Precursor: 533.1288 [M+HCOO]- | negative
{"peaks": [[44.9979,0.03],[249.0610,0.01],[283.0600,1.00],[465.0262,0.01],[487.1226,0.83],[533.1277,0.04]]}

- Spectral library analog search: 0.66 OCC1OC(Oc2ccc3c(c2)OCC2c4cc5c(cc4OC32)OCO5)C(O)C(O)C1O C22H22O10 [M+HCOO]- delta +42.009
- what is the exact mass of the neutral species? 488.1319
- Formula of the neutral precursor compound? C24H24O11
- Annotate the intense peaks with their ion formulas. 487.1226 C24H23O11-, 283.0600 C16H11O5-
- Which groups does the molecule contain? ester, phenol, alcohol, methoxy, glycoside, benzene ring
- Top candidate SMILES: COc1cc2c(=O)c(-c3ccc(O)cc3)coc2cc1OC1OC(COC(C)=O)C(O)C(O)C1O
- Proposed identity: 6''-O-ACETYLGLYCITIN
- What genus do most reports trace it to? Glycine
- Instrument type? Orbitrap ID-X
- CE: NCE 15%
